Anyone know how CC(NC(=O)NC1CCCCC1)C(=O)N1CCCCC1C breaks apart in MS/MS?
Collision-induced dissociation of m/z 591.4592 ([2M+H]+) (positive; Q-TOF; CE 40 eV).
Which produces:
peaks <- data.frame(mzs = c(171.1497, 100.1138, 197.1314, 140.1435, 296.2346),
  intensities = c(1.00, 0.13, 0.06, 0.05, 0.03),
  ann = c("C9H19N2O+", "C6H14N+", NA, NA, "C16H30N3O2+"))
